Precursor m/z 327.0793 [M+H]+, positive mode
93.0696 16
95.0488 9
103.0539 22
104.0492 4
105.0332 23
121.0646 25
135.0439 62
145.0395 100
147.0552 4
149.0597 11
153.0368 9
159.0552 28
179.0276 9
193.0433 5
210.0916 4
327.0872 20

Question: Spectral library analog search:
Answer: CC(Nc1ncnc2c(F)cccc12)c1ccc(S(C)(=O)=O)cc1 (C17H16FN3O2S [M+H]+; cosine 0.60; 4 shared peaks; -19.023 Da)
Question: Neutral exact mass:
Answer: 326.0725
Question: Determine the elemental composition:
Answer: C17H14N2O3S
Question: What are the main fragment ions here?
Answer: 145.0395 C8H5N2O+; 135.0439 C8H7O2+; 121.0646 C8H9O+
Question: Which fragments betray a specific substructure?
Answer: 105.0332 = benzoyl
Question: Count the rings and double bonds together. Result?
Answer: 12
Question: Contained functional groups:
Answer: ketone; phenol; thioether; benzene ring
Question: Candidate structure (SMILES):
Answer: c1ccc(-c2nnc(SCC(=O)c3cc(C)ccc3O)o2)cc1
Question: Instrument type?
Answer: Orbitrap ID-X
Question: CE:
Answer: NCE 30%
